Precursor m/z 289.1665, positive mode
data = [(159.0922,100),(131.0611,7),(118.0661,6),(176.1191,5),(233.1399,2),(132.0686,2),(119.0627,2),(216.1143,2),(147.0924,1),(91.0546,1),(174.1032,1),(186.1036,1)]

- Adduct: [M+H]+
- Give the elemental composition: C15H20N4O2
- Degree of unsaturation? 8
- Assigned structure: CCC(=O)NCC(=O)NCc1nc2ccccc2n1CC
- Instrument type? Bruker timsTOF Pro 2
- Energy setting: 40 eV
- CCS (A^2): 163.7
